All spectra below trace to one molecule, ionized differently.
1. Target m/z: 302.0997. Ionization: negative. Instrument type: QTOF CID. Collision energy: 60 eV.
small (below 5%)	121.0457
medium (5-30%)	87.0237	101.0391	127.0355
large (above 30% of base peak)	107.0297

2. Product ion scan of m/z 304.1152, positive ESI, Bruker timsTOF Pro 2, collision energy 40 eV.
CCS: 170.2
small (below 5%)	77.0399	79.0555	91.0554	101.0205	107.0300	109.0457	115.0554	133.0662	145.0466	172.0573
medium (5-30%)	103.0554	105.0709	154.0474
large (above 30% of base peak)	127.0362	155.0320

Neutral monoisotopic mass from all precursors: 303.1070 from 302.0997 as [M-H]-; 303.1079 from 304.1152 as [M+H]+.
FORMULA: C17H15F2NO2
FRAGMENTS: from the [M+H]+ precursor, 172.0573 C8H8F2NO+, 155.0320 C8H5F2O+, 154.0474 C8H6F2N+, 127.0362 C7H5F2+
SMILES: N(C(=O)c1ccc(C(F)F)cc1)C1(c2ccccc2)COC1
